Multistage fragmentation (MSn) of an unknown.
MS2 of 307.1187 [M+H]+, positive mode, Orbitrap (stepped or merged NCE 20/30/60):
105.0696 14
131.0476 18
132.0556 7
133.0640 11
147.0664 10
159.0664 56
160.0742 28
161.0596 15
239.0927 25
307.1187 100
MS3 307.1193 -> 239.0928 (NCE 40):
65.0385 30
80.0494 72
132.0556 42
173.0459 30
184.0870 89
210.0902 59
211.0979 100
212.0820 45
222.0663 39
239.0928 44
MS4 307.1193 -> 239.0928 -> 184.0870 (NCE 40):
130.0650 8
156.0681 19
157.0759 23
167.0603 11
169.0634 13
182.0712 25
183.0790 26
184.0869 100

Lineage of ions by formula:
C17H15N4O2+ -(C4H4O)-> C13H11N4O+ -(C2HNO)-> C11H10N3+
Formula	C17H14N4O2
Smiles	N(CC(c1ccco1)c1ccco1)c1ncnc2cnccc12
